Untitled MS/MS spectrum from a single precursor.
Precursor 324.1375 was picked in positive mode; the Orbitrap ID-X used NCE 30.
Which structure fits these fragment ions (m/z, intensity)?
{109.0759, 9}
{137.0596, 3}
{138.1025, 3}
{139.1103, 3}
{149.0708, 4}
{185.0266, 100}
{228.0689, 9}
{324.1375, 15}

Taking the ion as [M+H]+, the neutral mass is 324.1375 - 1.0073 = 323.1302 Da.
There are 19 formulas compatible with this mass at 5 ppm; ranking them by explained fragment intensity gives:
C15H21N3O3S -0.4 ppm, 100%
C13H15F2N7O -1.2 ppm, 98%
C12H22FN3O4S -4.0 ppm, 97%
C13H23F2N3S2 +0.2 ppm, 95%
C10H16F3N7O2 -4.7 ppm, 16%
Result: C15H21N3O3S explains the most MS/MS signal at -0.4 ppm, RDBE 7.
Assign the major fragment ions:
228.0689 C10H14NO3S+, loss of C5H8N2
185.0266 C8H9O3S+, loss of C7H13N3
109.0759 C6H9N2+, loss of C9H13NO3S
Putative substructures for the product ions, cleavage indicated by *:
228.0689 *CN(C)S(=O)(=O)c1ccc(OCC)cc1
185.0266 *S(=O)(=O)c1ccc(OCC)cc1
109.0759 *Cc1cnn(CC)c1
Formula C15H21N3O3S - structure C(C)n1cc(CN(C)S(=O)(=O)c2ccc(OCC)cc2)cn1.
